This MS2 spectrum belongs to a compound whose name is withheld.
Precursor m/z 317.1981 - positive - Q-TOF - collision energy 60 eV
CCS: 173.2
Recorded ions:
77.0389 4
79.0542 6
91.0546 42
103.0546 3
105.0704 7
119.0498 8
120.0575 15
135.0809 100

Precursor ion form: [M+H]+. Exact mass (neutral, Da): 316.1899. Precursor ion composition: C17H25N4O2+. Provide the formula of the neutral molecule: C17H24N4O2. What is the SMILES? O=C(NCCCn1ccnc1)N(C)Cc1ccc(OC)c(C)c1.
